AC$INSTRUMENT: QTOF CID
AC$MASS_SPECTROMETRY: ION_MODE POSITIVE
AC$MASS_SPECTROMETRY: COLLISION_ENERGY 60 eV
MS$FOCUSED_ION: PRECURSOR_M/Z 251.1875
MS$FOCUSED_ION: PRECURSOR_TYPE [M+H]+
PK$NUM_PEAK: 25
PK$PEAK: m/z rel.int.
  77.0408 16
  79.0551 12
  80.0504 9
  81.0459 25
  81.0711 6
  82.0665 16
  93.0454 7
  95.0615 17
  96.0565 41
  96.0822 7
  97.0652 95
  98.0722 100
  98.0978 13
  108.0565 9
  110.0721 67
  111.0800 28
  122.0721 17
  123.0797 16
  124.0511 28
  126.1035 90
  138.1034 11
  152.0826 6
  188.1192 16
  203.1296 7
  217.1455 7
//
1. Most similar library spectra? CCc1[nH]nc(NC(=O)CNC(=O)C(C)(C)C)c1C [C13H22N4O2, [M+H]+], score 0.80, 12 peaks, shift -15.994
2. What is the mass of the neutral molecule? 250.1794
3. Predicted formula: C13H22N4O
4. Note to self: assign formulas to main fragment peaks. 126.1035 C6H12N3+; 124.0511 C5H6N3O+; 111.0800 C7H11O+; 110.0721 C5H8N3+; 98.0722 C4H8N3+; 97.0652 C6H9O+; 96.0565 C4H6N3+; 81.0459 C4H5N2+
5. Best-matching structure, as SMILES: n1c(NC(=O)C2CNCC2(C)C)cc(CC)n1C
